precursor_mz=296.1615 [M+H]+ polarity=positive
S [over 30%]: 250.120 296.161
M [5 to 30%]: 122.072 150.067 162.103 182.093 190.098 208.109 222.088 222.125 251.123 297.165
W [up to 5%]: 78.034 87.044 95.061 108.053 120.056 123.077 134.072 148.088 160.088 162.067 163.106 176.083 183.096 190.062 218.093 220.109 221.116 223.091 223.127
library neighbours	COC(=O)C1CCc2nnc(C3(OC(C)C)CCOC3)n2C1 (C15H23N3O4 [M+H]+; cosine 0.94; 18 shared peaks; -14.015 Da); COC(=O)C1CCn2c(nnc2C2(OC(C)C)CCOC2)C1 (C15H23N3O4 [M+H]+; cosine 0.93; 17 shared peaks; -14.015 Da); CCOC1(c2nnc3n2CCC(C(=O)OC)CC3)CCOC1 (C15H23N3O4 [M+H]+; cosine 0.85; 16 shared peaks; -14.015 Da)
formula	C14H21N3O4
neutral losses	C2H6O (ethanol) to 250.120
groups	ester, methoxy
smiles	CCOC1(c2nnc3n2CC(C(=O)OC)CC3)CCOC1
instrument	Bruker timsTOF Pro 2
collision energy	stepped 20/40/60 eV
ccs	164.2
